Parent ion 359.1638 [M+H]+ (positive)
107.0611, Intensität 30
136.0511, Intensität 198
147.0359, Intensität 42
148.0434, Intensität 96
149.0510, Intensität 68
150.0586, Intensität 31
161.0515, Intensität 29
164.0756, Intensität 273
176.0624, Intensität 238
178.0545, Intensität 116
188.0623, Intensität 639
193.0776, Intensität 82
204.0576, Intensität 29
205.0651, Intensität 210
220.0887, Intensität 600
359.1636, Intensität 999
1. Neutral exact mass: 358.1554
2. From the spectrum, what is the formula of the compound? C17H19FN6O2
3. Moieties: methoxy; benzene ring; pyrrolidine; pyrimidine; aryl fluoride
4. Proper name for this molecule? 4-ethyl-3-[(2S,4S)-1-(6-fluoroquinazolin-4-yl)-4-methoxypyrrolidin-2-yl]-4,5-dihydro-1H-1,2,4-triazol-5-one
5. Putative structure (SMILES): CCn1c(C2CC(OC)CN2c2ncnc3ccc(F)cc23)n[nH]c1=O
6. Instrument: Bruker timsTOF Pro 2
7. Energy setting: 20/40/60 eV combined
8. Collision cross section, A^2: 184.1
